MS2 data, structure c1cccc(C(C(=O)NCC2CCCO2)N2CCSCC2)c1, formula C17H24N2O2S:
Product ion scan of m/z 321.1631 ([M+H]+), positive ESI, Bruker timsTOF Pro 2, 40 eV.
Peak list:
192.085:999 "C11H14NS+",164.053:282 "C9H10NS+",190.123:248 "C12H16NO+",91.055:181 "C7H7+",100.076:131 "C5H10NO+",83.049:120 "C5H7O+",136.022:61,194.082:61,106.065:49 "C7H8N+",85.065:39 "C5H9O+"
